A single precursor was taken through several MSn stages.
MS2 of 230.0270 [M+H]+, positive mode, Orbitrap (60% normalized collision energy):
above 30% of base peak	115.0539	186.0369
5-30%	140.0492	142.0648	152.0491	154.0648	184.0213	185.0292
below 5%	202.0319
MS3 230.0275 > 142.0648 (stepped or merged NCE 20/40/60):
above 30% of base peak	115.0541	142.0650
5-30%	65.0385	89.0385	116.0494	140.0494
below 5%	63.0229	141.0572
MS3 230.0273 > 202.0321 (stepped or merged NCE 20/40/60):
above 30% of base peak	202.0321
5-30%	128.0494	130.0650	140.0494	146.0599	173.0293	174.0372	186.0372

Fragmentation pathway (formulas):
C12H8NO2S+ -(CO)-> C11H8NOS+
1. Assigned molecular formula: C12H7NO2S
2. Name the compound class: Quinolines and derivatives
3. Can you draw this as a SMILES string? c12ccccc1cc1cc(C(=O)O)sc1n2
